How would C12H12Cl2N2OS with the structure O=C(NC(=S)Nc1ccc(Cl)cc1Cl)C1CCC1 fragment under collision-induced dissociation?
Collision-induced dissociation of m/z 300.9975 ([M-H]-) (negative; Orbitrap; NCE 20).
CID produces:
strong (>30%): 98.0602 [C5H8NO-]
medium (5-30%): 159.9713 [C6H4Cl2N-] 184.9664 57.9750 [CNS-] 201.9275 [C7H2Cl2NS-] 265.0188 [C12H10ClN2OS-]
weak (<5%): 242.0128 300.9951 [C12H11Cl2N2OS-]
